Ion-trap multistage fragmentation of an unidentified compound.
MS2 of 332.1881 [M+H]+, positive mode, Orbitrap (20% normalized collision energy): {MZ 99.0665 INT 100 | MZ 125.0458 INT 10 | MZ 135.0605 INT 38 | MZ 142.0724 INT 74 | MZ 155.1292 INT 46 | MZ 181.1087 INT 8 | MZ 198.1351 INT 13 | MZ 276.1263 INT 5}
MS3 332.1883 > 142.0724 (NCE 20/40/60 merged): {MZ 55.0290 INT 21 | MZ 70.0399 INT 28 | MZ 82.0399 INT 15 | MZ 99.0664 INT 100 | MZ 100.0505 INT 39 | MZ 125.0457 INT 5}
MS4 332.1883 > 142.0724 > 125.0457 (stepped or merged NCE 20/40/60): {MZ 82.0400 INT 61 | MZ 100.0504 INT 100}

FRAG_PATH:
C17H23FN5O+ -(C13H15F)-> C4H8N5O+ -(H3N)-> C4H5N4O+
{"formula": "C17H22FN5O", "smiles": "CC(C)(C)n1ncnc1CNC(=O)NC1CCc2cc(F)ccc21"}
